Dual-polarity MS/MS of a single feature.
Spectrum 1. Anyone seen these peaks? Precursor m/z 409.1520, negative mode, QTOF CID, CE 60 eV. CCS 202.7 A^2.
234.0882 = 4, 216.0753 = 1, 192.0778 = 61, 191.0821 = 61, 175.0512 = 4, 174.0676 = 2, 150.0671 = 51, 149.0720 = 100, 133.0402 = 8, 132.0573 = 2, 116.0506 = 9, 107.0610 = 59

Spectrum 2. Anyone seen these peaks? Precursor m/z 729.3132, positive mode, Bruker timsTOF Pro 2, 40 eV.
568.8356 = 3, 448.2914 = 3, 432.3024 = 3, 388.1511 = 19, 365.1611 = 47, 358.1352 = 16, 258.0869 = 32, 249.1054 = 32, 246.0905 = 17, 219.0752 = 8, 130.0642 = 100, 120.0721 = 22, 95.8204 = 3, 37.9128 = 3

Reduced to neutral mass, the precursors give 364.1538 from 409.1520 as [M+HCOO]-; 364.1530 from 729.3132 as [2M+H]+.
1. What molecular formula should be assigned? C20H20N4O3
2. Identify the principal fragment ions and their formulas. from the [2M+H]+ precursor, 365.1611 C20H21N4O3+, 219.0752 C11H11N2O3+, 130.0642 C9H8N+
3. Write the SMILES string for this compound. CC(=O)Nc1cc(NC(C)=O)cc(C(=O)NCc2cc3ccccc3[nH]2)c1
